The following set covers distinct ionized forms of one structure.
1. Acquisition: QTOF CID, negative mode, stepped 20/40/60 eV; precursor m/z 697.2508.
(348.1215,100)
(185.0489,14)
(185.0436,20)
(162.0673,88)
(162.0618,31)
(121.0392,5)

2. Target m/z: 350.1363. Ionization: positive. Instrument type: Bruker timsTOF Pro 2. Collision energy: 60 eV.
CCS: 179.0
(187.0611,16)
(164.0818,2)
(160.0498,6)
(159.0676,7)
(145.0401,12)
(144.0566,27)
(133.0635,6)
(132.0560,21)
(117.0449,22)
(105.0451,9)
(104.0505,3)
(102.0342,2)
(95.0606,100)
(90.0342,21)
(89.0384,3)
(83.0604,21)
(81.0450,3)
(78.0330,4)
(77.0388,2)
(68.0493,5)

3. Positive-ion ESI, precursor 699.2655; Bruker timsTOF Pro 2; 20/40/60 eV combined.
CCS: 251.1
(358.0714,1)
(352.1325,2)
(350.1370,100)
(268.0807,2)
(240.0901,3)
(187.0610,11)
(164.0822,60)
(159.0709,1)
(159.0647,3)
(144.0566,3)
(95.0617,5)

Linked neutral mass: 349.1290 from 697.2508 as [2M-H]-; 349.1290 from 350.1363 as [M+H]+; 349.1291 from 699.2655 as [2M+H]+
Elemental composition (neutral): C17H15N7O2
Label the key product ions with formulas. from the [2M-H]- precursor, 348.1215 C17H14N7O2-, 162.0673 C8H8N3O-
Name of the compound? 5-[(4-methyl-1H-pyrazol-1-yl)methyl]-N-[3-(4H-1,2,4-triazol-3-yl)phenyl]-1,2-oxazole-3-carboxamide
Annotated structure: Cc1cnn(Cc2cc(C(=O)Nc3cccc(-c4nnc[nH]4)c3)no2)c1
